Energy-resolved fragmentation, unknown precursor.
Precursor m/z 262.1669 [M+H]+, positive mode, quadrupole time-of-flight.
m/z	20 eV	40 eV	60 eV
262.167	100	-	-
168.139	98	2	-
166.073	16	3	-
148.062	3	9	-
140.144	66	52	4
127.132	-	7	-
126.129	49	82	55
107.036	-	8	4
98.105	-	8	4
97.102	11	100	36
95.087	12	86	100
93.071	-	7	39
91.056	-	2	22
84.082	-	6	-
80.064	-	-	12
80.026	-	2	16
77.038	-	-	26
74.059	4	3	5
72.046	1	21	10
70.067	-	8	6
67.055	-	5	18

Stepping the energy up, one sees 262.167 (C13H20N5O+) lose its lead to 95.087 (C7H11+).
{"fragments": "168.139 C10H18NO+, 166.073 C6H8N5O+, 140.144 C9H18N+, 126.129 C8H16N+, 97.102 C7H13+, 95.087 C7H11+, 93.071 C7H9+, 91.056 C7H7+", "formula": "C13H19N5O", "smiles": "CC1CCC(N(C)C(=O)Cn2cnc(C#N)n2)CC1"}
